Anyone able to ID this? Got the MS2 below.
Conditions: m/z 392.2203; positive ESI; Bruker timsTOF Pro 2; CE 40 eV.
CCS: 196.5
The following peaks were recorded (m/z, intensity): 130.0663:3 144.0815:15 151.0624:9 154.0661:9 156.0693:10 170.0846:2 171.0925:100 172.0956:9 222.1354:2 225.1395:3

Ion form [M+H]+; neutral M computed as 392.2203 - 1.0073 = 391.2130.
Within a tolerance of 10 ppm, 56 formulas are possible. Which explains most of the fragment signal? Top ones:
C18H26FN7O2 -0.5 ppm, 100%
C19H30N5O2P -1.8 ppm, 100%
C21H25N7O +2.5 ppm, 100%
C18H29N7OS -6.2 ppm, 100%
Fragment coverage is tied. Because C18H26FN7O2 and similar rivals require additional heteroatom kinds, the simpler C21H25N7O is chosen (+2.5 ppm; RDBE 13).
Product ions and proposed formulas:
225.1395 C15H17N2+, loss of C6H9N5O
171.0925 C11H11N2+, loss of C10H15N5O
156.0693 C10H8N2+, loss of C11H18N5O
154.0661 C11H8N+, loss of C10H18N6O
151.0624 C6H7N4O+, loss of C15H19N3
Substructures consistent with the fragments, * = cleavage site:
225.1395 *Cc1cnn(-c2ccccc2)c1CC(C)(C)C*
171.0925 *Cc1cnn(-c2ccccc2)c1C*
151.0624 *C(=O)c1nc2n(n1)CCCN2
Output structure n12nc(C(=O)N3Cc4cnn(-c5ccccc5)c4CC(C)(C)C3)nc1NCCC2, formula C21H25N7O.
